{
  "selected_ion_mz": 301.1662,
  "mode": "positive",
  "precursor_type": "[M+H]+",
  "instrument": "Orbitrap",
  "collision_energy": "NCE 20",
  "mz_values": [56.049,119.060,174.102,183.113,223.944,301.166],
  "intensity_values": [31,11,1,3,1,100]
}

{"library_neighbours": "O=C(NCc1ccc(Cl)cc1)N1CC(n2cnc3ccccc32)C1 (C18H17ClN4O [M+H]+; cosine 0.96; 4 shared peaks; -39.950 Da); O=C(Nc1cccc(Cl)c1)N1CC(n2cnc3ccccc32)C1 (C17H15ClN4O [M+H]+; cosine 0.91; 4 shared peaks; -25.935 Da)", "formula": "C16H20N4O2", "fragments": "119.060 C7H7N2+, 56.049 C3H6N+", "smiles": "O=C(NC1CCOCC1)N1CC(n2cnc3ccccc32)C1"}
